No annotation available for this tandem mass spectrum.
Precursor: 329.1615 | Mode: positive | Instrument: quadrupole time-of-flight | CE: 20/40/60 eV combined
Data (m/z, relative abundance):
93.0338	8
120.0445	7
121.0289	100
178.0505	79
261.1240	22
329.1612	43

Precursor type [M+H]+; M(neutral) = 329.1615 - 1.0073 = 328.1542 Da.
Tolerance 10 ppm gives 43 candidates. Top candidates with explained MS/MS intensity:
C10H20N10OS 0.0 ppm, 100%
C14H21FN4O4 -1.4 ppm, 100%
C17H20N4O3 +2.1 ppm, 100%
Result: C17H20N4O3 (+2.1 ppm, RDBE 10). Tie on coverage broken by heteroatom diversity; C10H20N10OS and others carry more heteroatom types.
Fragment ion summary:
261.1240 C14H17N2O3+, loss of C3H4N2
178.0505 C9H8NO3+, loss of C8H13N3
121.0289 C7H5O2+, loss of C10H16N4O
120.0445 C7H6NO+, loss of C10H15N3O2
93.0338 C6H5O+, loss of C11H16N4O2
Our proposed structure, NC(=O)COc1ccc(C(=O)N2CCCC(n3ccnc3)C2)cc1, matches the formula C17H20N4O3.
